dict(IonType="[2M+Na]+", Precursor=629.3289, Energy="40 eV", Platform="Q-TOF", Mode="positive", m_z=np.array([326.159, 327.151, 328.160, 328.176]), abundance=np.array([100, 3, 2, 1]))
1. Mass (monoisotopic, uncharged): 303.1695
2. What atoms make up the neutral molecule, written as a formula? C15H21N5O2
3. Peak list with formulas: 326.159 C15H21N5NaO2+
